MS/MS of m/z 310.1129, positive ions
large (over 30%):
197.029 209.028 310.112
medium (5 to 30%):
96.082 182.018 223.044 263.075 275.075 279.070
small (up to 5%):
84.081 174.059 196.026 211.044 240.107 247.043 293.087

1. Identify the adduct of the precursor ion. [M+H]+
2. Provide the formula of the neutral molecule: C15H17ClFN3O
3. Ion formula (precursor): C15H18ClFN3O+
4. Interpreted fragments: 279.070 C14H13ClFN2O+, 275.075 C15H13ClFN2+, 263.075 C14H13ClFN2+, 223.044 C11H9ClFN2+, 209.028 C10H7ClFN2+, 197.029 C9H7ClFN2+, 182.018 C9H6ClFN+, 96.082 C6H10N+
5. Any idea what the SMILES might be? C1CC(O)(CN)CCN1c1ccnc2cc(F)c(Cl)cc12
6. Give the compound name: 4-(aminomethyl)-1-(6-chloro-7-fluoroquinolin-4-yl)piperidin-4-ol
7. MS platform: Bruker timsTOF Pro 2
8. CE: 40 eV
